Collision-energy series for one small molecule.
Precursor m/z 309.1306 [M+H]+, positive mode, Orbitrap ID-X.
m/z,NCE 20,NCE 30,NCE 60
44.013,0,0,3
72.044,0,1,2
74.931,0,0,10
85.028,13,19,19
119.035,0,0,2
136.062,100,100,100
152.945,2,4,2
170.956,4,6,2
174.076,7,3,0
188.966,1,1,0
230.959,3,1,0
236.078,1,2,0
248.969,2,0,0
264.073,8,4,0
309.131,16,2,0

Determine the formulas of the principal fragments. 136.062 C5H6N5+; 85.028 C4H5O2+. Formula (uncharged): C12H16N6O4. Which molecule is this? N-ETHYL-5'-CARBOXAMIDO ADENOSINE. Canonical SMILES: C1(C(=O)NCC)OC(n2cnc3c(N)ncnc32)C(O)C1O.
